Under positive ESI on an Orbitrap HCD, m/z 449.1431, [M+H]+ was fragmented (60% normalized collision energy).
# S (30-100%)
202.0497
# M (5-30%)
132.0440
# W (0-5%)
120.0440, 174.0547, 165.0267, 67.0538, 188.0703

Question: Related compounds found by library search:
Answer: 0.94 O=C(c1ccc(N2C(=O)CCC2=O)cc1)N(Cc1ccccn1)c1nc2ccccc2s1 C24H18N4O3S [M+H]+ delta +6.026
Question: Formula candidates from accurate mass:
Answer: C21H19F3N4O4 (0.0 ppm), C18H29ClN4O3S2 (-2.5 ppm), C22H15F3N8 (-3.0 ppm); 146 CHNOPSFCl formulas within 5 ppm
Question: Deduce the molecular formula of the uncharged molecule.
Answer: C21H19F3N4O4
Question: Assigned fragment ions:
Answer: 202.0497 C11H8NO3+, 132.0440 C8H6NO+
Question: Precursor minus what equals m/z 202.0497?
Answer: C10H12F3N3O
Question: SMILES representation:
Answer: O=C(c1ccc(N2C(=O)CCC2=O)cc1)N1CCC(Oc2nccc(C(F)(F)F)n2)CC1
